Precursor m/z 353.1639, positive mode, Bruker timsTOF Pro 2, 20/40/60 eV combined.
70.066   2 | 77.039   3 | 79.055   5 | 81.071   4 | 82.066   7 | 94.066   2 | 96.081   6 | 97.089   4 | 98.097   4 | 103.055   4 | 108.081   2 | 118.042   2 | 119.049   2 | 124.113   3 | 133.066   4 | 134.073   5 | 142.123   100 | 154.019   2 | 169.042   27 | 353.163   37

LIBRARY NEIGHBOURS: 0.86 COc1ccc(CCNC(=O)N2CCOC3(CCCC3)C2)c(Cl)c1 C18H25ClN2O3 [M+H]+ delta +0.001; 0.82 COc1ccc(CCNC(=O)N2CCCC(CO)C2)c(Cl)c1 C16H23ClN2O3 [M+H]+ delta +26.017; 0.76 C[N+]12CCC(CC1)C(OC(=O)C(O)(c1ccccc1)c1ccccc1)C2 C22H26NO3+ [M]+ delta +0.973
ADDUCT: [M+H]+
FORMULA: C18H25ClN2O3
PRECURSOR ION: C18H26ClN2O3+
FRAGMENTS: 169.042 C9H10ClO+, 142.123 C8H16NO+, 82.066 C5H8N+
GROUPS: methoxy; urea; benzene ring; morpholine; aryl chloride
SMILES: COc1ccc(CCNC(=O)N2CCOC(C)(C3CC3)C2)c(Cl)c1
